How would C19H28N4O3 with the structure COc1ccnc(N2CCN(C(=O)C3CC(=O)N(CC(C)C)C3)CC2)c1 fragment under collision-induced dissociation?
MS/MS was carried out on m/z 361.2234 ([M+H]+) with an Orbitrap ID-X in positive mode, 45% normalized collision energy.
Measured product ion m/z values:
major (above 30% of base peak): 86.0962 151.0864 177.1023
moderate (5-30%): 57.0697 84.0441 194.1287 248.1398 276.1350
